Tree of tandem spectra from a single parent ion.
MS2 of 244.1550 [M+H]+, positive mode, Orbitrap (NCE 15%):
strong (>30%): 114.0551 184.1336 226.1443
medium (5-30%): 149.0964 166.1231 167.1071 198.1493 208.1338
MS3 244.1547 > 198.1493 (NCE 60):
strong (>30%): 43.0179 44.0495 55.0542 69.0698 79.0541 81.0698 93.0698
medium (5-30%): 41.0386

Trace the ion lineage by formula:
C12H22NO4+ -(CH2O2)-> C11H20NO2+
Predicted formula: C12H21NO4. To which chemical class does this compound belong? Lipids and lipid-like molecules > Fatty Acyls > Fatty acids and conjugates. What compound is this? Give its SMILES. CC(=O)NC(C)C(=O)CCCCC(C)C(=O)O.
